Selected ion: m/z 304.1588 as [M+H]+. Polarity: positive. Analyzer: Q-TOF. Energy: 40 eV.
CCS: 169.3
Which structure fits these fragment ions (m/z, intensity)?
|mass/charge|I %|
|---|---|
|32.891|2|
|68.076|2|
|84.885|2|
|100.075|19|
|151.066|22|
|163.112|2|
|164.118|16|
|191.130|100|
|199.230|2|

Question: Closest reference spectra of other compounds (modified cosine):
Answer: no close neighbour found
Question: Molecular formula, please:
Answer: C15H21N5S
Question: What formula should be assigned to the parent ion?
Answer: C15H22N5S+
Question: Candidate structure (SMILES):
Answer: CNc1cc(N2CCCC2CNCc2ccsc2)ncn1
